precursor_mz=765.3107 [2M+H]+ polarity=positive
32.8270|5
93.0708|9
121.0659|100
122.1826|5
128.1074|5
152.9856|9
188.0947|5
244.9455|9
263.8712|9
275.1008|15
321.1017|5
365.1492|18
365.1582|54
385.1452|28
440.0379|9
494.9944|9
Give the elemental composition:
C21H22N2O5
Any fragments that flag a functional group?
121.0659 = methoxybenzyl
Enter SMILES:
COc1ccc(CN2CC(C(=O)NCc3cccc(C(=O)O)c3)CC2=O)cc1
MS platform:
Bruker timsTOF Pro 2
CE:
40 eV
Collision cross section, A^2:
260.2
